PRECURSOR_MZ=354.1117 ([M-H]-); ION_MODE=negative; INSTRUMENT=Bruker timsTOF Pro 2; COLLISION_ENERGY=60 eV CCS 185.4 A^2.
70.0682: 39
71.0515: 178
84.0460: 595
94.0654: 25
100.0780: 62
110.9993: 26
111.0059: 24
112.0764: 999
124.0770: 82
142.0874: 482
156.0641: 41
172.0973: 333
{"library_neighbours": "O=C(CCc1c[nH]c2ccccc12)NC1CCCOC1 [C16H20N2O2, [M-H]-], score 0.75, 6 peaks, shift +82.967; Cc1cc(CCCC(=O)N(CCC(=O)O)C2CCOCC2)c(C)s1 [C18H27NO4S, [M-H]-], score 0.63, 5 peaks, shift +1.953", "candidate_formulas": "C17H22ClNO5 (+0.9 ppm), C15H18FN3O6 (+2.9 ppm), C13H17F4N3O4 (+9.7 ppm); 80 CHNOPSFCl formulas within 10 ppm", "formula": "C17H22ClNO5", "name": "3-{2-[(2-chlorophenyl)methoxy]-N-(oxan-4-yl)acetamido}propanoic acid", "smiles": "O=C(O)CCN(C(=O)COCc1ccccc1Cl)C1CCOCC1"}
